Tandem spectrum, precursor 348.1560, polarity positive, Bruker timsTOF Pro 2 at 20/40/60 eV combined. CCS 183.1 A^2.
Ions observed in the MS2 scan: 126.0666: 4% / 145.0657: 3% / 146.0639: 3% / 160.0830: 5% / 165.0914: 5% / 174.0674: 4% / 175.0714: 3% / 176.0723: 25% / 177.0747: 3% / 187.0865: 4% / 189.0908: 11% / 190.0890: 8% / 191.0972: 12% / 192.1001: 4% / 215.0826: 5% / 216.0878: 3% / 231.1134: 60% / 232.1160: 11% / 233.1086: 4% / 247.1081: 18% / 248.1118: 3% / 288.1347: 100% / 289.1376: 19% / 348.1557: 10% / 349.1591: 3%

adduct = [M+H]+
formula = C17H21N3O5
fragments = 288.1347 C15H18N3O3+, 191.0972 C11H13NO2+, 176.0723 C10H10NO2+
groups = carboxylic acid; methoxy; tertiary amine; benzene ring
smiles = COc1cc2c(cc1OC)C(CC(=O)O)N(Cc1nonc1C)CC2
